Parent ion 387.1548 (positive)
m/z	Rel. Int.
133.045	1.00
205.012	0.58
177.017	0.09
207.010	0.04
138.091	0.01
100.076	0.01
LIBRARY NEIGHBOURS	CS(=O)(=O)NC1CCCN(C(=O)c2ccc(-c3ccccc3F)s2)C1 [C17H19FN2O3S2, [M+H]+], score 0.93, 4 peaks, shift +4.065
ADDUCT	[M+H]+
FORMULA	C21H23FN2O2S
FRAGMENTS	205.012 C11H6FOS+; 177.017 C10H6FS+
SMILES	O=C(c1ccc(-c2ccc(F)cc2)s1)N1CCC(N2CCCCC2=O)CC1
INSTRUMENT	Bruker timsTOF Pro 2
COLLISION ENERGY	60 eV
CCS	194.8
